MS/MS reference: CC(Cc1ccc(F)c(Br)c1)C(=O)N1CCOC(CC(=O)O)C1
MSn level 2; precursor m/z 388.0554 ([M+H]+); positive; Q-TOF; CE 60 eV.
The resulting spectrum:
strong (>30%): 186.956 [C7H5BrF+]
medium (5-30%): 136.069 [C9H9F+] 135.061 [C9H8F+] 108.037 [C7H5F+]
weak (<5%): 110.060 [C6H8NO+] 100.077 [C5H10NO+] 86.062 [C4H8NO+]
CCS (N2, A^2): 168.4
